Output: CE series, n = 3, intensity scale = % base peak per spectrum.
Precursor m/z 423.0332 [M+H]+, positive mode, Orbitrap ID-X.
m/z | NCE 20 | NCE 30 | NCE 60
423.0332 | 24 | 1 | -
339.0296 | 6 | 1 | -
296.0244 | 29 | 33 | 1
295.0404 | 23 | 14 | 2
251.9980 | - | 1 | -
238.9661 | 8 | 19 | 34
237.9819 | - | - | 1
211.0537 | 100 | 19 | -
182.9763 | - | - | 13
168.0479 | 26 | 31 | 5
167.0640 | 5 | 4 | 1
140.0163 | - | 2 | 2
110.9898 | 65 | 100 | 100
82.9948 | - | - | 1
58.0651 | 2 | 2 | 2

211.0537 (C9H11N2O2S+) rules the low-energy spectrum, and 110.9898 (C5H3OS+) rules the high-energy one.
Give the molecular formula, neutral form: C19H16Cl2N2O3S. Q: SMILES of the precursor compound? O=C(NCCCNC(=O)c1cccs1)c1ccc(-c2ccc(Cl)c(Cl)c2)o1.
